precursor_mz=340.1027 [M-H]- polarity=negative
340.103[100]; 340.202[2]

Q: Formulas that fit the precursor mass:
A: C14H14F3N5O2 (+0.1 ppm), C12H19N7OS2 (+2.1 ppm), C17H13F2N5O (+3.4 ppm); 34 CHNOPSFCl formulas within 5 ppm
Q: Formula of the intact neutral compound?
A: C14H14F3N5O2
Q: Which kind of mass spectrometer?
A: Orbitrap ID-X
Q: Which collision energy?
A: 20% (normalized)
